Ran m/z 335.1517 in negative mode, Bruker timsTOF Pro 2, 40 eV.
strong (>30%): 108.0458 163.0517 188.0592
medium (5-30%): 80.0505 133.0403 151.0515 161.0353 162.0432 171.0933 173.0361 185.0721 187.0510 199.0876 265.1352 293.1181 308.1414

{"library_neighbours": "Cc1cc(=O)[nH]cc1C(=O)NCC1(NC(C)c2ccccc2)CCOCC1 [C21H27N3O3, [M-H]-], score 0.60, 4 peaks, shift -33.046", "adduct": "[M-H]-", "formula": "C19H20N4O2", "precursor_ion": "C19H19N4O2-", "fragments": "199.0876 C12H11N2O-, 171.0933 C11H11N2-, 151.0515 C7H7N2O2-, 133.0403 C7H5N2O-, 108.0458 C6H6NO-, 80.0505 C5H6N-", "smiles": "Cc1ccc(C)c(-n2ncc(NC(=O)c3cc(C)nc(O)c3)c2C)c1"}
